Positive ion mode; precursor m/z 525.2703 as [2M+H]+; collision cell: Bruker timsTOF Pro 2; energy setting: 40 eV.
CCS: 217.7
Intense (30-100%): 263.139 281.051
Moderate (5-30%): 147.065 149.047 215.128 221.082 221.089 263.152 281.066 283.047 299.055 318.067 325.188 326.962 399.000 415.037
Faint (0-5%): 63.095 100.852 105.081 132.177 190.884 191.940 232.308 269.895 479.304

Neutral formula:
C14H18N2O3
Functional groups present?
carboxylic acid, amide, pyridine
Structure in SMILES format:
O=C(O)CC1CCCN(C(=O)c2ccncc2)CC1
